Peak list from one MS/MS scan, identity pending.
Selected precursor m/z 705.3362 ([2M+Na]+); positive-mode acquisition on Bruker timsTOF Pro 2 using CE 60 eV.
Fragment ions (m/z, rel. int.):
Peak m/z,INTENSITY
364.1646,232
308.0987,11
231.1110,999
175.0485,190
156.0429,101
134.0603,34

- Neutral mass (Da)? 341.1739
- Ion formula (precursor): C38H46N6NaO6+
- Peak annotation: 231.1110 C11H16N2NaO2+, 175.0485 C7H8N2NaO2+, 156.0429 C8H7NNaO+, 134.0603 C8H8NO+
- The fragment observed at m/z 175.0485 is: C7H8N2NaO2+
- Chemical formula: C19H23N3O3
- Count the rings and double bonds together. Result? 10
- Structural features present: ester; amide; benzene ring; pyrazole
- What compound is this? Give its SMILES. CC(C)(C)n1nc(C(=O)OCc2ccccc2C(N)=O)cc1C1CC1
- Structure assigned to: (2-carbamoylphenyl)methyl 1-tert-butyl-5-cyclopropyl-1H-pyrazole-3-carboxylate
